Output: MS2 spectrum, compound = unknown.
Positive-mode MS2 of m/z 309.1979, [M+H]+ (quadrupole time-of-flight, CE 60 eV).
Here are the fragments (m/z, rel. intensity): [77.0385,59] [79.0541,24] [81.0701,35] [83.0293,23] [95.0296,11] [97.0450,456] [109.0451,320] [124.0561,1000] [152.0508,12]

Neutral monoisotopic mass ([M+H]+): 309.1979 - 1.0073 = 308.1906 Da
Formula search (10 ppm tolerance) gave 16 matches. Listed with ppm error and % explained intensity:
C17H25FN2O2 +2.0 ppm, 100%
C12H28N4O3S +7.8 ppm, 55%
C12H23F3N6 -9.8 ppm, 28%
Fragment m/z 97.0450 (C6H6F+) is derivable from C17H25FN2O2 only; C12H28N4O3S lacks the atoms for it.
Highest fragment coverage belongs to C17H25FN2O2, which deviates by +2.0 ppm and has RDBE 6.
What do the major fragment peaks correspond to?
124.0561 C7H7FN+, loss of C10H19NO2
109.0451 C7H6F+, loss of C10H20N2O2; fluorobenzyl
97.0450 C6H6F+, loss of C11H20N2O2
81.0701 C6H9+, loss of C11H17FN2O2
77.0385 C6H5+, loss of C11H21FN2O2; phenyl
Substructures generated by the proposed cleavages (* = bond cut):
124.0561 *NC(*)c1ccc(F)cc1
109.0451 *C(*)c1ccc(F)cc1
97.0450 *c1ccc(F)cc1
77.0385 *c1ccc(*)cc1
Structure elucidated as CC(C)(C)C1OCCC1CNC(C(N)=O)c1ccc(F)cc1; its formula is C17H25FN2O2.
